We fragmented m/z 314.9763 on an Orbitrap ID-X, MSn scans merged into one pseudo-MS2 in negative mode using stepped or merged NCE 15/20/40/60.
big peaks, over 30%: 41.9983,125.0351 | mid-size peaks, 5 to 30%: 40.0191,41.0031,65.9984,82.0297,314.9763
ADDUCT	[M-H]-
FORMULA	C12H10Cl2N2O2S
SMILES	O=c1cc(CSCc2c(Cl)cccc2Cl)[nH]c(=O)[nH]1
